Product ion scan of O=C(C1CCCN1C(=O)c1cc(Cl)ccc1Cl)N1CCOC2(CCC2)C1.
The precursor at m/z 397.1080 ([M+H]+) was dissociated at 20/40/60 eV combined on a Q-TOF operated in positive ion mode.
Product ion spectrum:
Big peaks, >30%: 172.956; 242.014
Mid-size peaks, 5-30%: 144.961; 270.009
Small peaks, <5%: 397.108
CCS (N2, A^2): 190.5
